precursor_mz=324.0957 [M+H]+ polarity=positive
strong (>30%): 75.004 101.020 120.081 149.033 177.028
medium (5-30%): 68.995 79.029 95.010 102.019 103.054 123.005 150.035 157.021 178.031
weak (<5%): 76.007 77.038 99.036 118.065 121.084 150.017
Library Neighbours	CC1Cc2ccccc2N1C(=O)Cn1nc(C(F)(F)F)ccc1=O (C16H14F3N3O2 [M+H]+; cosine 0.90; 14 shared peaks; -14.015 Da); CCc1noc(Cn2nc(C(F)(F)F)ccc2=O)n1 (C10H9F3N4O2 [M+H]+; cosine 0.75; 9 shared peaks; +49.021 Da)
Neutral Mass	323.0882
Candidate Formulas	C15H12F3N3O2 (+0.8 ppm), C14H23Cl2NOS (+2.1 ppm), C13H23ClNO2PS (+2.7 ppm), C8H17F4N5S2 (+7.0 ppm); 68 CHNOPSFCl formulas within 10 ppm
Formula	C15H12F3N3O2
Smiles	O=C(Cn1nc(C(F)(F)F)ccc1=O)N1CCc2ccccc21
Instrument	Bruker timsTOF Pro 2
Collision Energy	60 eV
Ccs	167.2
